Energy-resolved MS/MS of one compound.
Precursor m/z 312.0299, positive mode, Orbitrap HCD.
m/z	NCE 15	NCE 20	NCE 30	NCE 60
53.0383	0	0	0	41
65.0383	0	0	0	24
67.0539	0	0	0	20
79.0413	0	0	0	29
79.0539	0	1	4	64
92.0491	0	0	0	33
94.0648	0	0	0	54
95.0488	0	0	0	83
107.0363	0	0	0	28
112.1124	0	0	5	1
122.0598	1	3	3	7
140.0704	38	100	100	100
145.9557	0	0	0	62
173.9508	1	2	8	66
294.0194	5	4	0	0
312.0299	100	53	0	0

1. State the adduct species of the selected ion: [M+H]+
2. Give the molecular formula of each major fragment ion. 173.9508 C6H2Cl2NO+, 145.9557 C5H2Cl2N+, 94.0648 C6H8N+, 92.0491 C6H6N+, 79.0413 C5H5N+
3. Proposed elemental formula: C13H11Cl2N3O2
4. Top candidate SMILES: COc1cccc(CNC(=O)c2c(Cl)cncc2Cl)n1
